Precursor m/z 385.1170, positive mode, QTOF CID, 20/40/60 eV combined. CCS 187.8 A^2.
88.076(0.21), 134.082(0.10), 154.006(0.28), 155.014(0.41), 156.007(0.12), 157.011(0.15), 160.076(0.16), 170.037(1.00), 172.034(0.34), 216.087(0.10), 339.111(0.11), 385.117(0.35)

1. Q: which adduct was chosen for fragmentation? [M+H]+
2. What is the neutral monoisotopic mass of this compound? 384.1088
3. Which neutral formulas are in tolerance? C17H21ClN2O6 (+2.4 ppm), C14H18FN6O4P (-3.6 ppm), C12H22Cl2N6O4 (+4.6 ppm), C10H24Cl2F2N6OS (+5.2 ppm), C13H22F6N2S2 (-8.2 ppm); 158 CHNOPSFCl formulas within 10 ppm
4. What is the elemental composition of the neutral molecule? C17H21ClN2O6
5. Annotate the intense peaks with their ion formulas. 339.111 C16H20ClN2O4+; 216.087 C9H14NO5+; 170.037 C8H9ClNO+; 160.076 C10H10NO+; 154.006 C7H5ClNO+; 134.082 C5H12NO3+; 88.076 C4H10NO+
6. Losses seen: CH2O2 (formic acid (or H2O + CO)) to 339.111
7. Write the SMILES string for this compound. COCC(C)(NC(=O)C1CC(=O)N(c2cc(Cl)ccc2OC)C1)C(=O)O
